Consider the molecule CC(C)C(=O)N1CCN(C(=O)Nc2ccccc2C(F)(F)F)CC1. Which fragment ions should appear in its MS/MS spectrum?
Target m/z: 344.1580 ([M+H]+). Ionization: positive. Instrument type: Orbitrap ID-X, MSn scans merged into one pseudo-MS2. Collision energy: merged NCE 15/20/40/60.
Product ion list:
41.0385 <103> "C3H5+"
42.0338 <99> "C2H4N+"
43.0542 <120> "C3H7+"
70.0650 <159> "C4H8N+"
87.0915 <631> "C4H11N2+"
113.0708 <999> "C5H9N2O+"
157.1335 <307> "C8H17N2O+"
